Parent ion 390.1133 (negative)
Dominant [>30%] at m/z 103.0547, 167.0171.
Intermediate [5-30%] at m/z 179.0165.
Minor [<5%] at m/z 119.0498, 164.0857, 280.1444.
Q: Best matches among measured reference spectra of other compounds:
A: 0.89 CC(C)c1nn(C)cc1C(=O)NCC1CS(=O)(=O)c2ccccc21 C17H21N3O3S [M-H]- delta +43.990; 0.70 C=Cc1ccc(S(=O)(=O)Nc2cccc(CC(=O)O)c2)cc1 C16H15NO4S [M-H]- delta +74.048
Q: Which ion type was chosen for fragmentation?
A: [M+HCOO]-
Q: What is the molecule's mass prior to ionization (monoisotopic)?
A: 345.1147
Q: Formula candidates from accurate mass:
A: C17H19N3O3S (+1.1 ppm), C22H16FNO2 (-4.1 ppm), C14H17F2N3O5 (+4.3 ppm); 71 CHNOPSFCl formulas within 10 ppm
Q: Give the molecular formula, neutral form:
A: C17H19N3O3S
Q: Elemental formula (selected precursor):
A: C18H20N3O5S-
Q: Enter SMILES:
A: Cn1cc(C(=O)NCC2CS(=O)(=O)c3ccccc32)c(C2CC2)n1
Q: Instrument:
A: Bruker timsTOF Pro 2
Q: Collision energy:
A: 40 eV
Q: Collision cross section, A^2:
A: 206.7
